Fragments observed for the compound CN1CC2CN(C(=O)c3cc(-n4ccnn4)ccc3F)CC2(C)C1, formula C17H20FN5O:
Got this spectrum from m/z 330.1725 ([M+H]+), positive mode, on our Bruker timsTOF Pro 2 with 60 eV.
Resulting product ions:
81.057 (4), 92.050 (9, C6H6N+), 93.014 (10, C6H2F+), 94.021 (19, C6H3F+), 96.081 (12, C6H10N+), 107.029 (88, C7H4F+), 108.025 (6, C6H3FN+), 108.081 (4, C7H10N+), 109.045 (7, C7H6F+), 122.017 (31), 134.040 (100, C8H5FN+), 162.035 (27, C9H5FNO+)
CCS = 176.4
